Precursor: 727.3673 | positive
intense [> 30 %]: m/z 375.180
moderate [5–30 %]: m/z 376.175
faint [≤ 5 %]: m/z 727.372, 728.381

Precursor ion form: [2M+Na]+
Give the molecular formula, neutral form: C20H24N4O2
Peak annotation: 375.180 C20H24N4NaO2+
Total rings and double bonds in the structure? 11
Instrument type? Bruker timsTOF Pro 2
Which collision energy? 20 eV
Collision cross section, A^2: 266.9
